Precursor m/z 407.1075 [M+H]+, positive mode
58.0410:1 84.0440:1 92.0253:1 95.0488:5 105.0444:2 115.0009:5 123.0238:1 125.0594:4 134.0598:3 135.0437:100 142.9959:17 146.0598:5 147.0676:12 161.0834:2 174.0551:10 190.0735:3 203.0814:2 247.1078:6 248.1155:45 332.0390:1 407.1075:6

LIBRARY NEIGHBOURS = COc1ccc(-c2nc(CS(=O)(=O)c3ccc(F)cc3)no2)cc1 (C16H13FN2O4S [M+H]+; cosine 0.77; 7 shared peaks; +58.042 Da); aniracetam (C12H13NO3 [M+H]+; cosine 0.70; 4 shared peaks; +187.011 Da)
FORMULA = C19H19FN2O5S
PRECURSOR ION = C19H20FN2O5S+
GROUPS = sulfone; methoxy; benzene ring; aryl fluoride
SMILES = COCCNc1oc(-c2ccc(OC)cc2)nc1S(=O)(=O)c1ccc(F)cc1
INSTRUMENT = Orbitrap ID-X
COLLISION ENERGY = merged NCE 20/30/60
